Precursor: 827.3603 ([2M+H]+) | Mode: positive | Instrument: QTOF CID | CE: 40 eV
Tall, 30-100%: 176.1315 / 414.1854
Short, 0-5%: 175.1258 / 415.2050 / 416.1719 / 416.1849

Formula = C22H27N3O3S
Fragments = 176.1315 C11H16N2+
Smiles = CC(=O)N1CCCc2cc(S(=O)(=O)N3c4ccccc4N(C)CCC3C)ccc21
